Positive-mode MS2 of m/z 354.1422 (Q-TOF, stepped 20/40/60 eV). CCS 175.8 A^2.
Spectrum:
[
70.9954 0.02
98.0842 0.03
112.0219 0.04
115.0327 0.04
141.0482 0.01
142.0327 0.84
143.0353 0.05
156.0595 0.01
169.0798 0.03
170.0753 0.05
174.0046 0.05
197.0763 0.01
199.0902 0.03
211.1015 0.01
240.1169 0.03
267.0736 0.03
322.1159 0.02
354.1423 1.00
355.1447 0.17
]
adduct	[M+H]+
neutral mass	353.1344
precursor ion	C15H24N5OS2+
fragments	240.1169 C11H18N3OS+; 170.0753 C7H12N3S+; 142.0327 C6H8NOS+; 115.0327 C4H7N2S+; 112.0219 C5H6NS+
formula	C15H23N5OS2
rdbe	7
groups	methoxy, tertiary amine, aniline nitrogen, thiazole
smiles	CCc1nsc(N2CCCN(Cc3csc(COC)n3)CC2)n1
